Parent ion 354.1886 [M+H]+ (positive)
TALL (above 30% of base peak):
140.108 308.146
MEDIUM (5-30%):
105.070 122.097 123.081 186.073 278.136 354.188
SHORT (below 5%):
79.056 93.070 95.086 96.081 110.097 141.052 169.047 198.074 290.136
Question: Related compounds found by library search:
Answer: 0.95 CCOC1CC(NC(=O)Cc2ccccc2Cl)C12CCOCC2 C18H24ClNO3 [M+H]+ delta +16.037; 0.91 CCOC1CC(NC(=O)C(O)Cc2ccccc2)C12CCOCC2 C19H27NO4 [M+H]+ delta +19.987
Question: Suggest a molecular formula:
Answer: C19H25F2NO3
Question: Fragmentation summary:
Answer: 308.146 C17H20F2NO2+; 278.136 C16H18F2NO+; 186.073 C9H10F2NO+; 141.052 C8H7F2+; 140.108 C8H14NO+
Question: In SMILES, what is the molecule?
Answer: CCOC1CC(NC(=O)CCc2cc(F)ccc2F)C12CCOCC2
Question: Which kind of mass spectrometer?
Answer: Bruker timsTOF Pro 2
Question: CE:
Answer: 20 eV
Question: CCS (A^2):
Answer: 177.0
